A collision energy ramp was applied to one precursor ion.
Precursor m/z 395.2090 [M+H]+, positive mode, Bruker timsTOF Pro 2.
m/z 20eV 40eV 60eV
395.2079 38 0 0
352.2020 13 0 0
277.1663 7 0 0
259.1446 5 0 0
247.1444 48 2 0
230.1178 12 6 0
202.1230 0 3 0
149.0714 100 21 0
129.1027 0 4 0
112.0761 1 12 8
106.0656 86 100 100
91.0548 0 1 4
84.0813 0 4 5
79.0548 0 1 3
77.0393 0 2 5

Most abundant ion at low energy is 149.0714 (C8H9N2O+); at high energy it is 106.0656 (C7H8N+).
Question: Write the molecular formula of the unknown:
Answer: C22H26N4O3
Question: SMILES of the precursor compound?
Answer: NC(=O)Nc1ccc(CNC(=O)C2CCCN(C(=O)Cc3ccccc3)C2)cc1
